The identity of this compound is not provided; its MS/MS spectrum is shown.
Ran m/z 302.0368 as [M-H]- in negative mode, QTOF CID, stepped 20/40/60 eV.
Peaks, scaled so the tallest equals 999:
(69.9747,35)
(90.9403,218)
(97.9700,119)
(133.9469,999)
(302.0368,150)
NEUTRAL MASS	303.0444
PRECURSOR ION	C11H13ClN3O3S-
FRAGMENTS	133.9469 C3HClNOS-; 97.9700 C3NOS-; 69.9747 C2NS-
FORMULA	C11H14ClN3O3S
RDBE	6
GROUPS	amide; phenol; piperidine; aryl chloride
SMILES	C(=O)(NC)C1CCCCN1C(=O)c1snc(O)c1Cl
NAME	1-(4-chloro-3-hydroxy-1,2-thiazole-5-carbonyl)-N-methylpiperidine-2-carboxamide
